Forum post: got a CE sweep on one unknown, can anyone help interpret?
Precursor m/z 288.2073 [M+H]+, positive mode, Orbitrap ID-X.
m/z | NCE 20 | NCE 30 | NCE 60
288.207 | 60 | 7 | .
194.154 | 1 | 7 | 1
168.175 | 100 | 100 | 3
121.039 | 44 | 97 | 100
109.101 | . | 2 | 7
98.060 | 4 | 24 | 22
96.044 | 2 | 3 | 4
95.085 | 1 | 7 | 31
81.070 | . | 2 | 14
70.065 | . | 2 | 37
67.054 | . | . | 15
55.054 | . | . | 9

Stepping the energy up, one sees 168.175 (C11H22N+) lose its lead to 121.039 (C6H5N2O+).
Assigned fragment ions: 168.175 C11H22N+; 121.039 C6H5N2O+; 98.060 C5H8NO+; 95.085 C7H11+; 81.070 C6H9+; 70.065 C4H8N+; 67.054 C5H7+. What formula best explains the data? C17H25N3O. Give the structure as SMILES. O=C(Nc1ccncc1)N1CCCC1CC1CCCCC1.
